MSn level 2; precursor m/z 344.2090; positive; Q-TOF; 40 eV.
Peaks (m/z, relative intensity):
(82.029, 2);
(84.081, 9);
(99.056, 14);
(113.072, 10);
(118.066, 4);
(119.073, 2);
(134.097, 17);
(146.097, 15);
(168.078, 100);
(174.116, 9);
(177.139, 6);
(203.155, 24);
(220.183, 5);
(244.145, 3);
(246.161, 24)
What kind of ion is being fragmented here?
[M+H]+
Determine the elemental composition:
C18H25N5O2
Predicted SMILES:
o1ccc(CNC(=O)NCCN2CCN(c3cccc(C)c3)CC2)n1
